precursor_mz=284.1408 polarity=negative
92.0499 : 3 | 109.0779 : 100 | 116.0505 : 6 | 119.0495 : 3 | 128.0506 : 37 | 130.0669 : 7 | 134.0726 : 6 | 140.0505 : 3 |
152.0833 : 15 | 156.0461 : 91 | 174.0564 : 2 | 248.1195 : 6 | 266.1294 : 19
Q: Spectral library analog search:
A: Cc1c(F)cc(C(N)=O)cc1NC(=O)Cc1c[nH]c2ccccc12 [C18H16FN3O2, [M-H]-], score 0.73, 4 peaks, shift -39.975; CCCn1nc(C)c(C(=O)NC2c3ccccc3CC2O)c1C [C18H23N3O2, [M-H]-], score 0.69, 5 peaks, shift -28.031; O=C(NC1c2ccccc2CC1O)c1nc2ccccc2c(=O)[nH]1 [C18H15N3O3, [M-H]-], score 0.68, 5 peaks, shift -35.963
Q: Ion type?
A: [M-H]-
Q: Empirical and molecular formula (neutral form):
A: C16H19N3O2
Q: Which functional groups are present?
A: amide, alcohol, benzene ring, pyrazole
Q: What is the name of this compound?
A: N-(2-hydroxy-2,3-dihydro-1H-inden-1-yl)-5-(propan-2-yl)-1H-pyrazole-3-carboxamide
Q: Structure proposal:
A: CC(C)c1cc(C(=O)NC2c3ccccc3CC2O)n[nH]1
Q: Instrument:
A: Bruker timsTOF Pro 2
Q: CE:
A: 40 eV
Q: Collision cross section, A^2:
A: 175.4
